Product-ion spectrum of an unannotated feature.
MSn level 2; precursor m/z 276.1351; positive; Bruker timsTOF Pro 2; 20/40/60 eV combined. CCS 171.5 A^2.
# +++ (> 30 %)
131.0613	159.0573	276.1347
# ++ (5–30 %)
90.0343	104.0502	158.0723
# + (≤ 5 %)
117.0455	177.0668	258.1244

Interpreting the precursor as [M+H]+ gives M = 276.1351 - 1.0073, i.e. 275.1278 Da.
Considering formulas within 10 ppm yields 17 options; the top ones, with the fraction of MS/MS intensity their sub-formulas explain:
C11H18FN3O4 -1.1 ppm, 56%
C12H22NO4P -3.0 ppm, 70%
C14H17N3O3 +3.0 ppm, 100%
C13H22ClNO3 -3.6 ppm, 56%
C8H18N7O2P +6.8 ppm, 78%
In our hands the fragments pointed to C14H17N3O3: +3.0 ppm, RDBE 8.
Explaining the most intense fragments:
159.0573 C9H7N2O+, loss of C5H11NO2
158.0723 C9H8N3+, loss of C5H10O3
131.0613 C8H7N2+, loss of C6H11NO3
90.0343 C6H4N+, loss of C8H14N2O3
Fragment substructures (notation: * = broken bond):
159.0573 *C(=O)c1cccc2[nH]c(C)nc12
131.0613 *c1cccc2[nH]c(C)nc12
Answer: C14H17N3O3, Cc1nc2c(C(=O)NC3CC(O)C(O)C3)cccc2[nH]1
